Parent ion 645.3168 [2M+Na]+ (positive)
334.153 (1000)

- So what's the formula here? C18H21N3O2
- Instrument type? Bruker timsTOF Pro 2
- CE: stepped 20/40/60 eV
- CCS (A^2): 246.6
